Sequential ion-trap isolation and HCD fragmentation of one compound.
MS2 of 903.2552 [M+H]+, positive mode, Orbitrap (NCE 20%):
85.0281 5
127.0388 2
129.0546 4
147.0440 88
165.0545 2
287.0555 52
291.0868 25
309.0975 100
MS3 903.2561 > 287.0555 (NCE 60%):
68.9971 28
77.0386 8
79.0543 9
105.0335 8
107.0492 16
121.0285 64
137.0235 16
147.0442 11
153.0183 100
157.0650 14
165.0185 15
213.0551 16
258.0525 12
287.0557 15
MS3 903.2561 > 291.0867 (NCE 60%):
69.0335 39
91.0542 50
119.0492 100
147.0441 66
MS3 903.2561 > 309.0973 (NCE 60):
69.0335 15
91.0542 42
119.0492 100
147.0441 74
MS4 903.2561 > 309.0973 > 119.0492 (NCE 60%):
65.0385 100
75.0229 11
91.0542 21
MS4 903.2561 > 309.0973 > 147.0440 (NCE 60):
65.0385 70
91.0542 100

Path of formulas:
C42H47O22+ -(C27H36O16)-> C15H11O6+
C42H47O22+ -(C27H32O16)-> C15H15O6+
C42H47O22+ -(C27H30O15)-> C15H17O7+ -(C7H10O6)-> C8H7O+
C42H47O22+ -(C27H30O15)-> C15H17O7+ -(C6H10O5)-> C9H7O2+
Give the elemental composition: C42H46O22. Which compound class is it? Flavonoid glycosides. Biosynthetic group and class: Shikimates and Phenylpropanoids > Flavonoids > Flavonols. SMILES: C(=O)(C=Cc1ccc(O)cc1)OC1C(Oc2cc(O)c3c(=O)c(OC4OC(CO)C(O)C(O)C4OC4OC(C)C(O)C(O)C4O)c(-c4ccc(O)cc4)oc3c2)OC(CO)C(O)C1O.
